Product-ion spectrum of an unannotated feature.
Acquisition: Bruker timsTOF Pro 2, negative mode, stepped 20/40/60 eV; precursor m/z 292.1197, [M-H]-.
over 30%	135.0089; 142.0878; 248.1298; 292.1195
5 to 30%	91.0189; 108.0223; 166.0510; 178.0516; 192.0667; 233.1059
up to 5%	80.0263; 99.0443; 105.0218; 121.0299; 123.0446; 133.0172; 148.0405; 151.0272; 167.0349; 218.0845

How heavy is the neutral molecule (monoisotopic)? 293.1263. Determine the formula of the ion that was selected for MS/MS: C15H18NO5-. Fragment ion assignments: 248.1298 C14H18NO3-; 142.0878 C7H12NO2-; 135.0089 C7H3O3-. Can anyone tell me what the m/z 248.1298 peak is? C14H18NO3-. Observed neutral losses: CO2 (carbon dioxide) to 248.1298. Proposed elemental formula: C15H19NO5. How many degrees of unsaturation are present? 7. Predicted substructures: carboxylic acid; amide; phenol; methoxy; benzene ring; piperidine. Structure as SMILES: COc1ccc(C(=O)N2CC(C(=O)O)CCC2C)c(O)c1.
